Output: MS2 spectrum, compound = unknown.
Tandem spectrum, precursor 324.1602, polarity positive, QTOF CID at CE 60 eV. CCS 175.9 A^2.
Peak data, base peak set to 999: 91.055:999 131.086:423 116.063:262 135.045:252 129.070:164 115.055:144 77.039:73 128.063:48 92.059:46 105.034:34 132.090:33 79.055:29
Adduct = [M+H]+
Neutral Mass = 323.1521
Precursor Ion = C20H22NO3+
Fragments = 135.045 C8H7O2+, 131.086 C10H11+, 129.070 C10H9+, 116.063 C9H8+, 91.055 C7H7+
Diagnostic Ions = 91.055 = benzyl/tropylium; 77.039 = phenyl
Formula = C20H21NO3
Rdbe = 11
Groups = amide, benzene ring
Smiles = O=C(CCc1cccc2c1OCO2)NCC1CCc2ccccc21
Name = 3-(1,3-dioxaindan-4-yl)-N-[(2,3-dihydro-1H-inden-1-yl)methyl]propanamide
